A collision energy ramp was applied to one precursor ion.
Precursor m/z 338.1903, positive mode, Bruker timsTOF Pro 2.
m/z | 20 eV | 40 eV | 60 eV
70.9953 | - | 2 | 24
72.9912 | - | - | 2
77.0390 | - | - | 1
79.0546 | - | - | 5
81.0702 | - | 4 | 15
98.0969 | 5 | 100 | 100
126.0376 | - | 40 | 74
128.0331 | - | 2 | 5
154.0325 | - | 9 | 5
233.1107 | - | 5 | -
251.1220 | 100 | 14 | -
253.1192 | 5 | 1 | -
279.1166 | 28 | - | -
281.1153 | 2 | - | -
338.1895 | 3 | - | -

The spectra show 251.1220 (C13H19N2OS+) as the strongest signal at low energy, with 98.0969 (C6H12N+) taking its place at high energy.
Precursor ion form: [M+H]+. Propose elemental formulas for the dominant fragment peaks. 279.1166 C14H19N2O2S+, 251.1220 C13H19N2OS+, 126.0376 C6H8NS+, 98.0969 C6H12N+, 81.0702 C6H9+. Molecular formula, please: C17H27N3O2S. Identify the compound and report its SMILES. CCCNC(=O)C1(NC(=O)Cc2csc(CC)n2)CCCCC1.
